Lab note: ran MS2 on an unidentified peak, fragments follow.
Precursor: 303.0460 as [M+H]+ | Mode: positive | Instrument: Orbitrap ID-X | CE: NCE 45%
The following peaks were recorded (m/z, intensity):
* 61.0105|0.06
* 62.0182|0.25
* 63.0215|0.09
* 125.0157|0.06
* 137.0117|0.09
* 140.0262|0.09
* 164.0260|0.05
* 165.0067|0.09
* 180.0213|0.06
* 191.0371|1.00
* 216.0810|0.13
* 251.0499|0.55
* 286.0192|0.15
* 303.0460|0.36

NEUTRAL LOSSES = H3N (ammonia) to 286.0192
FORMULA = C16H12Cl2N2
SMILES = c1cc(Cl)ccc1Cc1cc2ccc(Cl)cc2nc1N
